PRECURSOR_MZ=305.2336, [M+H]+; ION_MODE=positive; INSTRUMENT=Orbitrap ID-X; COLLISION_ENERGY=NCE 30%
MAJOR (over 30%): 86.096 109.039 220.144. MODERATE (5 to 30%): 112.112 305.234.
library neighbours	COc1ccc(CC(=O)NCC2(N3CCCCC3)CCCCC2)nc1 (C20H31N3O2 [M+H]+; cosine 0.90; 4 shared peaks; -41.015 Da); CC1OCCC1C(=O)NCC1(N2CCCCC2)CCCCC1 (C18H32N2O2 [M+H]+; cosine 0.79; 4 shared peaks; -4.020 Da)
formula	C17H28N4O
fragments	220.144 C12H18N3O+; 112.112 C7H14N+; 109.039 C5H5N2O+; 86.096 C5H12N+
rdbe	6
smiles	Cc1[nH]ncc1C(=O)NCC1(N2CCCCC2)CCCCC1
